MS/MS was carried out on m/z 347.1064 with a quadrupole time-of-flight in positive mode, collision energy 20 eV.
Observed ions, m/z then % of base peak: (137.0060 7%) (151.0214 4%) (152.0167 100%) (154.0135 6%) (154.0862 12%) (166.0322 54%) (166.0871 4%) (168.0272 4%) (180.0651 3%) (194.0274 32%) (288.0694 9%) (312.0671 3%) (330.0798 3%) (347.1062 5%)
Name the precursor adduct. [M+H]+
Formula: C17H18N2O4S
Groups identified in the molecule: amide; methoxy; thioether; benzene ring
Any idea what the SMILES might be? COc1cc(NC(=O)c2ccccc2SCC(N)=O)cc(OC)c1
Name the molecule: 2-[(carbamoylmethyl)sulfanyl]-N-(3,5-dimethoxyphenyl)benzamide
